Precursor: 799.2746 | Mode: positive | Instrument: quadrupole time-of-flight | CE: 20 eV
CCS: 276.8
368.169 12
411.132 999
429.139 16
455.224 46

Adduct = [2M+Na]+
Formula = C23H20N2O4
Fragments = 411.132 C23H20N2NaO4+
